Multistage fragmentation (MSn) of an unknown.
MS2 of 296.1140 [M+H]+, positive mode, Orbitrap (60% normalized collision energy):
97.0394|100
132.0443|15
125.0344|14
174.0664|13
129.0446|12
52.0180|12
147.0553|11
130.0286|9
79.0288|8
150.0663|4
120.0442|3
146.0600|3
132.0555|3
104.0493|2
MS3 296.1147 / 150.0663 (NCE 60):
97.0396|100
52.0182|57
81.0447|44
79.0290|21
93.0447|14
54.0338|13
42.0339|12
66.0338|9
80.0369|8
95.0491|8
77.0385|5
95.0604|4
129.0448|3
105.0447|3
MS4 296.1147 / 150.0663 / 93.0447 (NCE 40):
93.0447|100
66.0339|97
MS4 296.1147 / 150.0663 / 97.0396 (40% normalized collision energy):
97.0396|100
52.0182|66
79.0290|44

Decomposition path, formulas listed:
C15H14N5O2+, minus C8H6N2O gives C7H8N3O+, minus C2H3NO gives C5H5N2+
C15H14N5O2+, minus C8H6N2O gives C7H8N3O+, minus C3H3N gives C4H5N2O+
Which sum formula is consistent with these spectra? C15H13N5O2. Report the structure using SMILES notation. CN(Cc1nc(=O)c2ccccc2[nH]1)C(=O)c1cnccn1.
